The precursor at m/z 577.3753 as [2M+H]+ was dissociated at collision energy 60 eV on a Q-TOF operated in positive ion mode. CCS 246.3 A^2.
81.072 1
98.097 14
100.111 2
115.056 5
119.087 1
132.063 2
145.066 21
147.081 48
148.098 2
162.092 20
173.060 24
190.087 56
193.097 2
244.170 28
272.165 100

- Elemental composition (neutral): C17H24N2O2
- Precursor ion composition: C34H49N4O4+
- Major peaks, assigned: 272.165 C17H22NO2+; 244.170 C16H22NO+; 190.087 C11H12NO2+; 173.060 C11H9O2+; 147.081 C10H11O+
- Elucidated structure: COc1cccc2c1CCC2(N)C(=O)NC1CCCCC1
- What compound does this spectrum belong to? 1-amino-N-cyclohexyl-4-methoxy-2,3-dihydro-1H-indene-1-carboxamide
